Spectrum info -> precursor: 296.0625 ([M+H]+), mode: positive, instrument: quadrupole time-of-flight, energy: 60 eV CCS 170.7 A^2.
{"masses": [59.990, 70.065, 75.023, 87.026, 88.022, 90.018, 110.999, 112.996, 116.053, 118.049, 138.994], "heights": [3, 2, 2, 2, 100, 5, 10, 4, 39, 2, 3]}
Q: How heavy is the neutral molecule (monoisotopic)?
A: 295.0546
Q: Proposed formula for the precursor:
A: C13H15ClN3OS+
Q: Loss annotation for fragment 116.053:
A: C8H5ClN2O
Q: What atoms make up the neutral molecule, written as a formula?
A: C13H14ClN3OS
Q: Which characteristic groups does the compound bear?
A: tertiary amine; thioether; benzene ring; aryl chloride
Q: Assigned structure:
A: Clc1ccc(-c2nc(CN3CCSCC3)no2)cc1
